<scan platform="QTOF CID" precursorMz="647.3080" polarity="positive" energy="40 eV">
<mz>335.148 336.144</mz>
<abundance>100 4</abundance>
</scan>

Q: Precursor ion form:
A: [2M+Na]+
Q: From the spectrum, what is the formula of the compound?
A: C17H20N4O2
Q: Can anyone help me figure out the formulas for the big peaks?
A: 335.148 C17H20N4NaO2+
